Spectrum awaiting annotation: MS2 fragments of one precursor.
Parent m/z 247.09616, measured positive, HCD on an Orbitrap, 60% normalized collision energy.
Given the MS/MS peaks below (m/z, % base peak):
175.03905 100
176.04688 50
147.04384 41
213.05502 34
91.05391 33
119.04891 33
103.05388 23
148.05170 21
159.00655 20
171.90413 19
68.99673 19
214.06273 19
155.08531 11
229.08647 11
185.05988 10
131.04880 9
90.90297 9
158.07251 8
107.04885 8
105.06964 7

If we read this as [M+H]+, the neutral should be 247.09616 - 1.0073 = 246.0889 Da.
Formula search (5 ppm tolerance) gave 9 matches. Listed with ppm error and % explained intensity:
C12H16F2OS -0.4 ppm, 70%
C14H14O4 -1.3 ppm, 83%
C8H15N4O3P +2.9 ppm, 81%
C7H14N6O2S -4.1 ppm, 65%
C7H11FN6O3 +4.9 ppm, 81%
Assigning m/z 214.06273 as C13H10O3+ works for C14H14O4; the same peak has no subformula in C8H15N4O3P.
Scoring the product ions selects C14H14O4 (mass error -1.3 ppm, RDBE 8).
Annotated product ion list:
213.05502 C13H9O3+, loss of CH6O
176.04688 C10H8O3+, loss of C4H7O
175.03905 C10H7O3+, loss of C4H8O
147.04384 C9H7O2+, loss of C5H8O2
119.04891 C8H7O+, loss of C6H8O3
103.05388 C8H7+, loss of C6H8O4
91.05391 C7H7+, loss of C7H8O4; benzyl/tropylium
Q: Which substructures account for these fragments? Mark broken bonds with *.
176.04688 *Cc1cc2ccc(=O)oc2cc1O*
175.03905 *Cc1cc2ccc(=O)oc2cc1O*
147.04384 *c1cc2ccc(=O)oc2cc1*
The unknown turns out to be Nodakenetin; its formula is C14H14O4 and its SMILES is CC(C)(O)C1Cc2cc3ccc(=O)oc3cc2O1.
